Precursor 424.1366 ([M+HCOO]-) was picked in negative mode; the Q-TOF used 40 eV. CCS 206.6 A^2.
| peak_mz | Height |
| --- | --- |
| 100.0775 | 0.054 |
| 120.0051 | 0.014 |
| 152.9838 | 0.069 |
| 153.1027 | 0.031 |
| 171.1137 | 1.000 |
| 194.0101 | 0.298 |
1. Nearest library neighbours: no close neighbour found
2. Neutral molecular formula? C18H25N3O2S2
3. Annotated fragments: 194.0101 C9H8NS2-; 171.1137 C8H15N2O2-; 153.1027 C8H13N2O-; 100.0775 C5H10NO-
4. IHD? 8
5. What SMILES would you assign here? Cc1nc(-c2ccc(CCNC(=O)C(C)NC(=O)C(C)(C)C)s2)cs1
